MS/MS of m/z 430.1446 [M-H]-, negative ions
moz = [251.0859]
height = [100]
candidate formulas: C17H28ClF2NO7 (-0.8 ppm), C21H25N3O5S (+0.9 ppm), C15H28Cl2F5N3O (-2.5 ppm), C17H29F3NO4PS (+2.7 ppm); 89 CHNOPSFCl formulas within 5 ppm
formula: C21H25N3O5S
rdbe: 11
groups: methoxy; sulfonamide; urea; benzene ring; piperidine; pyrrolidine
smiles: COc1cc(NC(=O)N2CC3CC2CC3NS(=O)(=O)c2ccccc2)cc(OC)c1
instrument: Orbitrap ID-X
collision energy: NCE 30%
